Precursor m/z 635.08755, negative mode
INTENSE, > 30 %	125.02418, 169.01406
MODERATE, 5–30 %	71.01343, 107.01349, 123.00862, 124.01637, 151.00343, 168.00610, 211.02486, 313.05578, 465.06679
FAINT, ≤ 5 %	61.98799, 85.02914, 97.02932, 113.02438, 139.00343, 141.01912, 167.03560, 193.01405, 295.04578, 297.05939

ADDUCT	[M-H]-
FORMULA	C27H24O18
NP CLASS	Shikimates and Phenylpropanoids; Phenolic acids (C6-C1)
SMILES	O=C(OCC1OC(OC(=O)c2cc(O)c(O)c(O)c2)C(OC(=O)c2cc(O)c(O)c(O)c2)C(O)C1O)c1cc(O)c(O)c(O)c1
NAME	1,2,6-Trigalloylglucose
REPORTED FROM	Punica granatum, Juglans mandshurica, Oenothera laciniata, Euphorbia helioscopia and others
INSTRUMENT	Orbitrap ID-X
COLLISION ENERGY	stepped or merged NCE 20/30/60
